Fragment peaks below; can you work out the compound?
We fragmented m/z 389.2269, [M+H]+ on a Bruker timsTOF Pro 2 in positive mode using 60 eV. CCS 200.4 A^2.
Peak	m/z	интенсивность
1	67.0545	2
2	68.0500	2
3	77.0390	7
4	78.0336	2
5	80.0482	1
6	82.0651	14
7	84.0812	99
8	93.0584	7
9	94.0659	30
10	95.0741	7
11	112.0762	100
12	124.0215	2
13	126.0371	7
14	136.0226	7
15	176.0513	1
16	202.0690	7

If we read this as [M+H]+, the neutral should be 389.2269 - 1.0073 = 388.2196 Da.
Only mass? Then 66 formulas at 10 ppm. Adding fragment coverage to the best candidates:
C15H32N8S2 +1.3 ppm, 97%
C19H31ClF2N4 -2.3 ppm, 97%
C22H32N2O2S +3.0 ppm, 99%
C17H33ClN6S +5.2 ppm, 97%
C19H30F2N2O4 +5.8 ppm, 99%
Explained-intensity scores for C22H32N2O2S and C19H30F2N2O4 are indistinguishable; the molecular formula is C22H32N2O2S (+3.0 ppm, RDBE 8).
Peak-by-peak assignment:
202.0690 C12H12NS+, loss of C10H21NO2
126.0371 C6H8NS+, loss of C16H25NO2
112.0762 C6H10NO+, loss of C16H23NOS
95.0741 C6H9N+, loss of C16H24NO2S
94.0659 C6H8N+, loss of C16H25NO2S
93.0584 C6H7N+, loss of C16H26NO2S
84.0812 C5H10N+, loss of C17H23NO2S; tetrahydropyridinium (piperidine type)
82.0651 C5H8N+, loss of C17H25NO2S
77.0390 C6H5+, loss of C16H28N2O2S; phenyl
For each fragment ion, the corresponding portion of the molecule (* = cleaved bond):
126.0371 *Nc1ccccc1S*
94.0659 *Nc1ccccc1*
93.0584 *Nc1ccccc1*
84.0812 *C1CCN(*)CC1
Verdict: CC(C)(C)C(=O)N1CCC(C(=O)Nc2ccccc2SC2CCCC2)CC1 (formula C22H32N2O2S).
